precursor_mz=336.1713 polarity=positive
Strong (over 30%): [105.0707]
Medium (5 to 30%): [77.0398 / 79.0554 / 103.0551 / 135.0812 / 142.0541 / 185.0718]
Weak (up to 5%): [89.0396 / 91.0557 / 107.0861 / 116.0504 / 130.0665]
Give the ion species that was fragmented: [M+H]+
Neutral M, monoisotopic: 335.1634
Possible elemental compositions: C20H21N3O2 (+1.9 ppm), C12H25F4N3OS (-4.2 ppm), C17H25N3O2S (-8.1 ppm); 36 CHNOPSFCl formulas within 10 ppm
Elemental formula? C20H21N3O2
Which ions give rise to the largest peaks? 105.0707 C8H9+, 103.0551 C8H7+, 79.0554 C6H7+
Putative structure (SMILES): COc1cc(C)ccc1CNC(=O)c1cc(C)n(-c2ccccc2)n1
Which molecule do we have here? N-[(2-methoxy-4-methylphenyl)methyl]-5-methyl-1-phenyl-1H-pyrazole-3-carboxamide
Instrument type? Bruker timsTOF Pro 2
Which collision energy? 60 eV
CCS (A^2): 273.1
